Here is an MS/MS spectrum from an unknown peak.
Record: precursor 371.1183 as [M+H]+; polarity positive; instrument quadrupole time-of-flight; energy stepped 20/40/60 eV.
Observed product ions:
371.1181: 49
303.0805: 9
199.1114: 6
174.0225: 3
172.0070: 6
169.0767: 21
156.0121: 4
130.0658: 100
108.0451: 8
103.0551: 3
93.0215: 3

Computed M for [M+H]+: 371.1183 - 1.0073 = 370.1110
Mass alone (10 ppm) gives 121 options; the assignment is C18H18N4O3S, error +2.9 ppm, RDBE 12.
Fragment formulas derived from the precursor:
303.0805 C15H15N2O3S+, loss of C3H4N2
172.0070 C6H6NO3S+, loss of C12H13N3
169.0767 C11H9N2+, loss of C7H10N2O3S
156.0121 C6H6NO2S+, loss of C12H13N3O
130.0658 C9H8N+, loss of C9H11N3O3S
108.0451 C6H6NO+, loss of C12H13N3O2S
103.0551 C8H7+, loss of C10H12N4O3S
Which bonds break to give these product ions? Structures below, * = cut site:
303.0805 *C1Cc2ccccc2N(S(=O)(=O)c2ccc(OC)nc2)C1
172.0070 *S(=O)(=O)c1ccc(OC)nc1
169.0767 *c1ccccc1CC(*)n1ccnc1
130.0658 *C1Cc2ccccc2N(*)C1
Correct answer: c1cc(S(=O)(=O)N2CC(n3ccnc3)Cc3ccccc32)cnc1OC with formula C18H18N4O3S
